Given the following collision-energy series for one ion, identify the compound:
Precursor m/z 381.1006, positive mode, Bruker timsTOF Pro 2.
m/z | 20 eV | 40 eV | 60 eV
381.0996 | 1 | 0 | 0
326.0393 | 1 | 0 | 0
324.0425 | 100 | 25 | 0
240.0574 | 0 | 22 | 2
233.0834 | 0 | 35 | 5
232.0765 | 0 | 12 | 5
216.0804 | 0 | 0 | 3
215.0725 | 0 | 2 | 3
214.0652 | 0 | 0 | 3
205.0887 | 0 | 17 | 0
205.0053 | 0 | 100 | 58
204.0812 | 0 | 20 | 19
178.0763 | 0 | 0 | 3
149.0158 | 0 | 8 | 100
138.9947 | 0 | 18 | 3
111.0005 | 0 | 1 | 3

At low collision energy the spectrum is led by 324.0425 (C18H11ClNO3+); at high energy, 149.0158 (C9H6Cl+) takes over.
adduct	[M+H]+
formula	C21H17ClN2O3
smiles	O=C(NC1CC1)c1cccc(NC(=O)c2ccc(-c3ccccc3Cl)o2)c1
